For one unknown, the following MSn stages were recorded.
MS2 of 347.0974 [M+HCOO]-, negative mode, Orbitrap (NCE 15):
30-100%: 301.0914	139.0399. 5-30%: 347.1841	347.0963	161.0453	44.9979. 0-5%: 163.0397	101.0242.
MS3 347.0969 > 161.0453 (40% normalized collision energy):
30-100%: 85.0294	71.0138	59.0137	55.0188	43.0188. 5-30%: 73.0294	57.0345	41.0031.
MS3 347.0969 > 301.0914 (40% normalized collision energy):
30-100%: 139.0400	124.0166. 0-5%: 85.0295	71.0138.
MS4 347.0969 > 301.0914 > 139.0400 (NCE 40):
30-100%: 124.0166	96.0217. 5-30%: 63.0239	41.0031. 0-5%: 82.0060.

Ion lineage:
C14H19O10- -(C8H10O5)-> C6H9O5-
C14H19O10- -(CH2O2)-> C13H17O8- -(C6H10O5)-> C7H7O3-
1. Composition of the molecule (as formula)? C13H18O8
2. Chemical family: Organic oxygen compounds > Organooxygen compounds > Carbohydrates and carbohydrate conjugates
3. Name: 3-methoxy-5-hydroxyphenol-1-O-beta-d-glucopyranoside
4. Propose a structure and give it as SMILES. COc1cc(O)cc(OC2OC(CO)C(O)C(O)C2O)c1
